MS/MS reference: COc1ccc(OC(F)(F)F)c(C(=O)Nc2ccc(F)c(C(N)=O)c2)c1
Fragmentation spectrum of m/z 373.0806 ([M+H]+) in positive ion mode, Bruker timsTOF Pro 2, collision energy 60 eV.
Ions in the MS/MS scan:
'77.0387': 64
'83.0293': 34
'95.0297': 85
'95.0496': 51
'110.0167': 75
'125.0404': 55
'153.0354': 55
'171.0485': 57
'199.0436': 90
'201.0590': 34
'219.0263': 33
'227.0386': 100
CCS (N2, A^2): 181.8
